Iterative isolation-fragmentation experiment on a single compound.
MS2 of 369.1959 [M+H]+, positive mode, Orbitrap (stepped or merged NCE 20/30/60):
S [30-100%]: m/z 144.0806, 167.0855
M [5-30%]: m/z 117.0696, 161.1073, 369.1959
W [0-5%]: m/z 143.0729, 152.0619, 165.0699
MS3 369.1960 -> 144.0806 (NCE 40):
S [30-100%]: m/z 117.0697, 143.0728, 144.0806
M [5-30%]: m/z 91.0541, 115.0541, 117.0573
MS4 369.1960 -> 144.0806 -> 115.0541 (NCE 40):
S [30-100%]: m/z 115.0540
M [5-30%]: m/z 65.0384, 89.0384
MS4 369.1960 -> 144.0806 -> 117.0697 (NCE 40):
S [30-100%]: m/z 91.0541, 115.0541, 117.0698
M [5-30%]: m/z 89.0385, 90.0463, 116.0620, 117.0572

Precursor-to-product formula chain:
C25H25N2O+ -(C15H15NO)-> C10H10N+ -(CH3N)-> C9H7+
C25H25N2O+ -(C15H15NO)-> C10H10N+ -(CHN)-> C9H9+
What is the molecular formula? C25H24N2O
Assigned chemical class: Benzenoids > Benzene and substituted derivatives > Diphenylmethanes
Translate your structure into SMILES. O=C(CC(c1ccccc1)c1ccccc1)NCCc1c[nH]c2ccccc12
